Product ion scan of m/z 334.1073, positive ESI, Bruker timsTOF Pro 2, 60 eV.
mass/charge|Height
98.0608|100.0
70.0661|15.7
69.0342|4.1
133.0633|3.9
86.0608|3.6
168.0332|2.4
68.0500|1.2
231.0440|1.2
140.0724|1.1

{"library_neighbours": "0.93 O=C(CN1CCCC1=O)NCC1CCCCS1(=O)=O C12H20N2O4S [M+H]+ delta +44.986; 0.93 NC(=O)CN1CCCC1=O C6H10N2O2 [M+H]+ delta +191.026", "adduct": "[M+H]+", "formula": "C15H16ClN5O2", "fragments": "98.0608 C5H8NO+; 86.0608 C4H8NO+; 70.0661 C4H8N+; 69.0342 C4H5O+", "smiles": "O=C(CCN1CCCC1=O)Nc1cc(Cl)ccc1-n1cncn1"}
